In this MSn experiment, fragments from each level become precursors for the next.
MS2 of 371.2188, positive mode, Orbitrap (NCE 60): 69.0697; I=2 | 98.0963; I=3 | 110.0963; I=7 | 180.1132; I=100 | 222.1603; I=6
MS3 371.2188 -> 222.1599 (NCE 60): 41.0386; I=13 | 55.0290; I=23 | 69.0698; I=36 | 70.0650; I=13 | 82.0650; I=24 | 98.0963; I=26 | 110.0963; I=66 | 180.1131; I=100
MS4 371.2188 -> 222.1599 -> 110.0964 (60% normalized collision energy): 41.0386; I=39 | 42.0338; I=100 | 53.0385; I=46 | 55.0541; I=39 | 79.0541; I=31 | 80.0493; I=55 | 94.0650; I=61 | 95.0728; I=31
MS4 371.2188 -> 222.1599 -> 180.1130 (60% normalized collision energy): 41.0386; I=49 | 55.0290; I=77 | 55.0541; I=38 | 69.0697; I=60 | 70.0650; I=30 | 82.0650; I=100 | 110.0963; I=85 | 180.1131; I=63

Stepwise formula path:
C19H27N6O2+ -(C7H7N3O)-> C12H20N3O+ -(C5H8N2O)-> C7H12N+
C19H27N6O2+ -(C7H7N3O)-> C12H20N3O+ -(C3H6)-> C9H14N3O+
1. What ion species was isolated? [M+H]+
2. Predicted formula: C19H26N6O2
3. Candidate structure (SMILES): Cc1cn2nc(OCC3CCN(Cc4nc(C(C)C)no4)CC3)ccc2n1
